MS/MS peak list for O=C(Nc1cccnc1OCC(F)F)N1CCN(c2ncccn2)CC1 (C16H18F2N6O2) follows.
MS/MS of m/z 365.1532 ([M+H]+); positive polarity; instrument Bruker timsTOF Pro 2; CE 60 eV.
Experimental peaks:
70.0291/35
78.0341/68
79.0294/178
80.0496/165
81.0446/59
91.0295/32
92.0369/38
95.0607/174
96.0557/82
106.0401/37
108.0556/25
119.0242/41
120.0559/61
121.0525/29
122.0715/1000
133.0638/84
136.0270/74
137.0344/46
148.0872/186
149.0825/206
